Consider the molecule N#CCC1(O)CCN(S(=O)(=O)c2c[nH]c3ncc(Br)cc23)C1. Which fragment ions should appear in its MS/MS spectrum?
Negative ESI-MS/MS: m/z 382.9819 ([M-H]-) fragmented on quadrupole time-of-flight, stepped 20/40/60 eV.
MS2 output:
78.919 10 Br-
193.949 48 C7H3BrN2-
194.956 45 C7H4BrN2-
209.943 9
257.910 12 C7H3BrN2O2S-
341.957 59 C11H9BrN3O3S-
382.982 100 C13H12BrN4O3S-
